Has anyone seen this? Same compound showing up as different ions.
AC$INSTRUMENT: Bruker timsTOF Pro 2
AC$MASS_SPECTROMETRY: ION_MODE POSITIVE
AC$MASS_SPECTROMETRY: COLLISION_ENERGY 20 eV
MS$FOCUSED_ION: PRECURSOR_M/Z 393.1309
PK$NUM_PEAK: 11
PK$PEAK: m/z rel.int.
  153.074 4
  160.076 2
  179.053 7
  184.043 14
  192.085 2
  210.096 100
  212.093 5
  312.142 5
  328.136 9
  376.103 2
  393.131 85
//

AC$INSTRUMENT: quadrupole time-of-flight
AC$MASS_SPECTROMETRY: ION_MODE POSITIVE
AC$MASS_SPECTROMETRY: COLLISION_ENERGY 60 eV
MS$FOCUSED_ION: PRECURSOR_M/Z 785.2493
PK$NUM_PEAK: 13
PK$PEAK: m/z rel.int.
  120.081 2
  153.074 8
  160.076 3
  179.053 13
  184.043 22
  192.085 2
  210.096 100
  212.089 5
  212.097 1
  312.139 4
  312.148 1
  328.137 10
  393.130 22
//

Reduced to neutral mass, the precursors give 392.1236 from 393.1309 as [M+H]+; 392.1210 from 785.2493 as [2M+H]+.
Q: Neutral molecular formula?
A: C19H24N2O3S2
Q: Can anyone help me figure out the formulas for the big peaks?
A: from the [M+H]+ precursor, 312.142 C19H22NOS+, 210.096 C11H16NOS+, 184.043 C8H10NO2S+, 179.053 C10H11OS+, 153.074 C9H13S+
Q: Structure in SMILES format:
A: CC(c1ccc(S(N)(=O)=O)cc1)N(C)C(=O)c1cc2c(s1)CCCCC2
